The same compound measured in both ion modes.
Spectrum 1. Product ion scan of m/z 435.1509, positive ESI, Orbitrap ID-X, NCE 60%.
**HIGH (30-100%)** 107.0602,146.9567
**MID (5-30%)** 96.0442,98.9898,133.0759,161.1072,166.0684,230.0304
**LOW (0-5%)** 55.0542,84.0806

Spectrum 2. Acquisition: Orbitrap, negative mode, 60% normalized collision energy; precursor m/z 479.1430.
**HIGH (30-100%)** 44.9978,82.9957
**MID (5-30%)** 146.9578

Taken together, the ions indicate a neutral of 434.1436 from 435.1509 as [M+H]+, 434.1448 from 479.1430 as [M+HCOO]-.
Formula	C20H26N4O3S2
Fragments	from the [M+H]+ precursor, 230.0304 C9H12NO2S2+, 161.1072 C10H13N2+, 146.9567 C4H3O2S2+, 133.0759 C8H9N2+, 107.0602 C6H7N2+
Smiles	O=C(NC1CCN(c2ccccn2)CC1)C1CCCCN1S(=O)(=O)c1cccs1
